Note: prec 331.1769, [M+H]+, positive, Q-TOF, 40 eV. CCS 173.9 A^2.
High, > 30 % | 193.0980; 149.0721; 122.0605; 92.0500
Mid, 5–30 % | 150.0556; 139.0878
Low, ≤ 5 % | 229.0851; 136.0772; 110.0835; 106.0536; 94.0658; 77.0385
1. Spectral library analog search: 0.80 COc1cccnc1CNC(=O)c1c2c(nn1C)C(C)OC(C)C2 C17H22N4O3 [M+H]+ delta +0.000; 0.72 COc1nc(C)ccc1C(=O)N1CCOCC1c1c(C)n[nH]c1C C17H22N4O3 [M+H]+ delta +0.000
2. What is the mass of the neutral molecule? 330.1692
3. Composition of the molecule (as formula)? C17H22N4O3
4. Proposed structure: COc1cc(C)cnc1C(=O)N1CCOCC1c1c(C)n[nH]c1C
